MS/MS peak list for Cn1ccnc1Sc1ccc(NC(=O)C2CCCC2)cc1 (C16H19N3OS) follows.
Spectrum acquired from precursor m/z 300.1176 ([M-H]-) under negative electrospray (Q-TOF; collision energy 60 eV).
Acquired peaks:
    (113.0170; 7) C4H5N2S-
    (122.0070; 29) C6H4NS-
    (123.0147; 20) C6H5NS-
    (150.0022; 100) C7H4NOS-
CCS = 178.9
